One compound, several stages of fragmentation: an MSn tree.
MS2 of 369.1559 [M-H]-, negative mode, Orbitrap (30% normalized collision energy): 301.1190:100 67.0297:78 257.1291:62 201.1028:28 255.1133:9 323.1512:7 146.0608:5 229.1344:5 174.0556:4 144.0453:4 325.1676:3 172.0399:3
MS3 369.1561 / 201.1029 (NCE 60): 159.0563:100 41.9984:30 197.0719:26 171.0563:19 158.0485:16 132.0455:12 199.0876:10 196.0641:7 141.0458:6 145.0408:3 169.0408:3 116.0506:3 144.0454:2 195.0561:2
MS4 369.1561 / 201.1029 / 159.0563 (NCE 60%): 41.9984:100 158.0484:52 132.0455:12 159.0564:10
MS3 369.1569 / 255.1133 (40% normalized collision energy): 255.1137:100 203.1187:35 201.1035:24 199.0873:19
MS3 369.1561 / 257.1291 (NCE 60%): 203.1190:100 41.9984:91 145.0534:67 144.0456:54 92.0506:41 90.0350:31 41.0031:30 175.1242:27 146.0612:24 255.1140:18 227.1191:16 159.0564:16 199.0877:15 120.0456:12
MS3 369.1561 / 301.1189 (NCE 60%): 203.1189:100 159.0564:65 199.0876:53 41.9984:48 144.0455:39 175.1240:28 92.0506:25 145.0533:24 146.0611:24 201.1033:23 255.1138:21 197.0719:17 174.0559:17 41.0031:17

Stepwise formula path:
C19H21N4O4-, minus C7H8N2O3 gives C12H13N2O-, minus C3H6 gives C9H7N2O-
C19H21N4O4-, minus C4H6N2O2 gives C15H15N2O2-
C19H21N4O4-, minus C4H4N2O2 gives C15H17N2O2-
C19H21N4O4-, minus C3H4N2 gives C16H17N2O4-
Question: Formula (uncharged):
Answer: C19H22N4O4
Question: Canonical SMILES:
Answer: O=C(CCn1ccnc1)Nc1cccc(C(=O)N2CCCCC2C(=O)O)c1
